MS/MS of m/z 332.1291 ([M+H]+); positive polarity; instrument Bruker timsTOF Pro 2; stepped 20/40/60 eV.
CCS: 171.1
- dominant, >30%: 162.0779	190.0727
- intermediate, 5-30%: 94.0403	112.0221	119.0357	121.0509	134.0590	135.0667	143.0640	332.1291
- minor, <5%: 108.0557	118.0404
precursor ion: C14H18N7OS+
formula: C14H17N7OS
rdbe: 10
groups: amide; imidazole; thiazole; pyrimidine
smiles: c1nc2ncnc(N(C)CC(=O)N(C)Cc3csc(C)n3)c2[nH]1
name: N-methyl-2-[methyl(7H-purin-6-yl)amino]-N-[(2-methyl-1,3-thiazol-4-yl)methyl]acetamide
